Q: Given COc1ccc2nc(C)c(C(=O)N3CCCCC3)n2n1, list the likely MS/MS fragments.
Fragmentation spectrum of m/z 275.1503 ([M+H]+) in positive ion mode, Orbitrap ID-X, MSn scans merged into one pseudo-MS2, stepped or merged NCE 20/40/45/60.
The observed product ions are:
peak_mz <- c(41.039, 53.002, 54.034, 69.070, 70.029, 75.023, 81.045, 82.029, 83.024, 109.040, 112.076, 123.024, 127.050, 134.071, 146.035, 162.066, 178.061, 190.061, 275.150)
relInt <- c(3, 7, 11, 10, 3, 2, 15, 9, 5, 4, 4, 3, 20, 4, 6, 47, 4, 15, 100)
annotation <- c("C3H5+", "C3HO+", "C3H4N+", "C5H9+", "C3H4NO+", NA, NA, "C4H4NO+", NA, NA, "C6H10NO+", NA, NA, "C7H8N3+", "C7H4N3O+", "C8H8N3O+", "C8H8N3O2+", "C9H8N3O2+", "C14H19N4O2+")
